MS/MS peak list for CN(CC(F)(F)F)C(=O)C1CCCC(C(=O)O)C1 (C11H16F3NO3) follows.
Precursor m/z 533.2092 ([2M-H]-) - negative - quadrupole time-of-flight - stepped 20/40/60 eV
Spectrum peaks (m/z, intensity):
- Intense (30-100%): 246.094 [C11H14F2NO3-], 266.101 [C11H15F3NO3-]
- Moderate (5-30%): 153.056 [C8H9O3-], 162.092 [C10H12NO-]
- Faint (0-5%): 109.065 [C7H9O-], 206.082 [C11H12NO3-]
Ion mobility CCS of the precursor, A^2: 229.7
